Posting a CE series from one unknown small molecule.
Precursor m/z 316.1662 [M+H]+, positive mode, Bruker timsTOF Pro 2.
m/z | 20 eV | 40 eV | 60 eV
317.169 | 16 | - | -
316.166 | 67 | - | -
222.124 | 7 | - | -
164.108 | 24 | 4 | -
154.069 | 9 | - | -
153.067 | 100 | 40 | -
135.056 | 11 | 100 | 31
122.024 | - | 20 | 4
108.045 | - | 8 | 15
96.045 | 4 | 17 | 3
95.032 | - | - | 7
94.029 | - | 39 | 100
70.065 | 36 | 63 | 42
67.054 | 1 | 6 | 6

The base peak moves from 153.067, C7H9N2O2+, at the lowest energy to 94.029, C5H4NO+, at the highest.
1. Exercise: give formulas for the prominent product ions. 164.108 C10H14NO+; 153.067 C7H9N2O2+; 135.056 C7H7N2O+; 122.024 C6H4NO2+; 108.045 C6H6NO+; 96.045 C5H6NO+; 94.029 C5H4NO+; 70.065 C4H8N+
2. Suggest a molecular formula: C17H21N3O3
3. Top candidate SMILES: CNC(=O)c1cc(OC2CCN(C(=O)C3CC=CC3)C2)ccn1
4. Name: 4-{[1-(cyclopent-3-ene-1-carbonyl)pyrrolidin-3-yl]oxy}-N-methylpyridine-2-carboxamide
